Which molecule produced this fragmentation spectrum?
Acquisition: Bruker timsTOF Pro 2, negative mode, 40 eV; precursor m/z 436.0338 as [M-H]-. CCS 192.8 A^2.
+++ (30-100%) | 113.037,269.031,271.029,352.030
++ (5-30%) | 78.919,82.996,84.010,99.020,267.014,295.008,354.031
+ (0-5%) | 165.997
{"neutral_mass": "437.0409", "precursor_ion": "C18H19BrN3O3S-", "fragments": "352.030 C14H15BrN3O3-; 295.008 C12H12BrN2O2-; 269.031 C11H14BrN2O-; 267.014 C11H12BrN2O-; 113.037 C4H5N2O2-; 99.020 C3H3N2O2-; 84.010 C3H2NO2-; 78.919 Br-", "diagnostic_ions": "78.919 = bromide", "formula": "C18H20BrN3O3S", "rdbe": "10", "groups": "amide; benzene ring; thiophene; aryl bromide", "smiles": "CCC(NC(=O)CNC(=O)CNC(=O)c1cccs1)c1ccc(Br)cc1"}
